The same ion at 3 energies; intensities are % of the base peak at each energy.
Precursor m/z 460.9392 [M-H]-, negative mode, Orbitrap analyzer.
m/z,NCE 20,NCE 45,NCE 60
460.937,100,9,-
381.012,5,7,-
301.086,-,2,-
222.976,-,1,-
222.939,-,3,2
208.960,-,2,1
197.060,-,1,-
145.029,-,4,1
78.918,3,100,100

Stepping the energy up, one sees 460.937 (C20H15Br2O3-) lose its lead to 78.918 (Br-).
FORMULA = C20H16Br2O3
SMILES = O=C1C(=Cc2ccc(O)c(Br)c2)CCCC1=Cc1ccc(O)c(Br)c1
NAME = Histone Acetyltransferase Inhibitor II
